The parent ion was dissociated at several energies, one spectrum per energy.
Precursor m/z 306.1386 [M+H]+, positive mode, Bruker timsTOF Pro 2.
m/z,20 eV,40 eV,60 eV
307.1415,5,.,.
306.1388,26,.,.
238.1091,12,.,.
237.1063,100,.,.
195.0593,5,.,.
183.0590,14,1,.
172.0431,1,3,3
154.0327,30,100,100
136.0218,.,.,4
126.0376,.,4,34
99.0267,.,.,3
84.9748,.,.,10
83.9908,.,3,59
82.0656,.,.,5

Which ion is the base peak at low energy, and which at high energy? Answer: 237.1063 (C12H17N2OS+) and 154.0327 (C7H8NOS+), respectively.
Question: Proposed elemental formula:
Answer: C14H19N5OS
Question: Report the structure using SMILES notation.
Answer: CC(C)c1nc(C(=O)N2CCC(n3ccnn3)CC2)cs1
